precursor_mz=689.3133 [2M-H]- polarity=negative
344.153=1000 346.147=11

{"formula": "C16H27NO5S", "instrument": "Bruker timsTOF Pro 2", "collision_energy": "20 eV", "ccs": "250.6"}
